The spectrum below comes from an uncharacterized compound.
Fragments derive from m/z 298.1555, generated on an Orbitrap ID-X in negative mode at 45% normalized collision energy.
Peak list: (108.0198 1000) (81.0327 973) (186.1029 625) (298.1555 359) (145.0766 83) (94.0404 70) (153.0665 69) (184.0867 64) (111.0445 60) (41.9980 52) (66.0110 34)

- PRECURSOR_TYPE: [M-H]-
- Best-fit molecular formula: C17H21N3O2
- Molecular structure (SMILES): Cc1cccc(Cn2nccc2NC(=O)C2CCOCC2)c1
